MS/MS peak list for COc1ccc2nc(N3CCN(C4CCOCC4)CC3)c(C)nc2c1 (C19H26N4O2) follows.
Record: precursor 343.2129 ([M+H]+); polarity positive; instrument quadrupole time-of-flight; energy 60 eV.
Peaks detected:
BIG PEAKS [above 30% of base peak]: 173.0717; 173.0952; 201.0900; 216.1133 | MID-SIZE PEAKS [5-30%]: 77.0388; 117.0215; 214.0974
